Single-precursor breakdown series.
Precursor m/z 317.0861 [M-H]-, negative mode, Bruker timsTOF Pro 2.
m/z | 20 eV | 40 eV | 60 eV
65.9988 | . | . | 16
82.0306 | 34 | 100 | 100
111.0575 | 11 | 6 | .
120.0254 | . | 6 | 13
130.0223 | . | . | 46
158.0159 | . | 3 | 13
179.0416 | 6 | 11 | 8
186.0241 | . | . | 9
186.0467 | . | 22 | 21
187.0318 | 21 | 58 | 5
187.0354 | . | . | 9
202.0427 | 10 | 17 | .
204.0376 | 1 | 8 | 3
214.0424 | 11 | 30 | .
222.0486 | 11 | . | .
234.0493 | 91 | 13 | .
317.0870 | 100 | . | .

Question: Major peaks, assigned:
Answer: 234.0493 C11H6F2N3O-, 222.0486 C10H6F2N3O-, 214.0424 C11H5FN3O-, 202.0427 C10H5FN3O-, 187.0318 C10H4FN2O-, 186.0467 C10H5FN3-, 179.0416 C9H5F2N2-, 65.9988 C3NO-
Question: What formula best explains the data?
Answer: C15H12F2N4O2
Question: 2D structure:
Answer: Cc1cc(CNC(=O)c2c[nH]nc2-c2c(F)cccc2F)no1
